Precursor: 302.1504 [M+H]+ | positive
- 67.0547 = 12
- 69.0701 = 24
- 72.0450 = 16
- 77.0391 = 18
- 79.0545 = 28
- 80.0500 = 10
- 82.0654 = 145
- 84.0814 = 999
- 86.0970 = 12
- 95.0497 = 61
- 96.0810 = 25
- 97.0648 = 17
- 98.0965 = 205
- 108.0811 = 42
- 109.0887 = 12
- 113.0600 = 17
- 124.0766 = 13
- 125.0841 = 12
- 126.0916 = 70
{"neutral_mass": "301.1426", "formula": "C16H19N3O3", "fragments": "98.0965 C6H12N+; 84.0814 C5H10N+; 82.0654 C5H8N+", "smiles": "COc1ccccc1-c1noc(C2CCCCN(C)C2=O)n1", "instrument": "Bruker timsTOF Pro 2", "collision_energy": "60 eV", "ccs": "166.8"}
